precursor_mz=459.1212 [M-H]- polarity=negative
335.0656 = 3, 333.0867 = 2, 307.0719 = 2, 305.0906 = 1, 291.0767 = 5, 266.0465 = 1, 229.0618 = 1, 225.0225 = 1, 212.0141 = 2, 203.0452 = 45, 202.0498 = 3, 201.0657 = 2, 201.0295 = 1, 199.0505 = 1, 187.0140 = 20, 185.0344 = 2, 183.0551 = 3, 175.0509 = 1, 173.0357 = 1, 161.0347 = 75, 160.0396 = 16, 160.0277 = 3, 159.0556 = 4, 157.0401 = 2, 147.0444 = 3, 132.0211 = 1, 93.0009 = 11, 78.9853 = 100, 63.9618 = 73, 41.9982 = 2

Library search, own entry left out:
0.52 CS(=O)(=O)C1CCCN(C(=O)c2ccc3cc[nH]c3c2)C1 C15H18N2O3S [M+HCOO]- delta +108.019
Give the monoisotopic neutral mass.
460.1304
Candidate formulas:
C12H23Cl2F5N8O (-1.6 ppm), C17H30ClFN2O5S2 (+3.5 ppm), C22H24N2O7S (-4.2 ppm); 177 CHNOPSFCl formulas within 5 ppm
Neutral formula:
C22H24N2O7S
Peak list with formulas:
203.0452 C10H7N2O3-, 187.0140 C9H3N2O3-, 161.0347 C8H5N2O2-, 78.9853 CH3O2S-, 63.9618 O2S-
So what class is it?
Isoindoles and derivatives / Isoindolines
Structure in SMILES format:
CCOc1cc(C(CS(C)(=O)=O)N2C(=O)c3cccc(NC(C)=O)c3C2=O)ccc1OC
Which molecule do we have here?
Apremilast
Which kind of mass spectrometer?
Orbitrap ID-X
Energy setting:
60% (normalized)
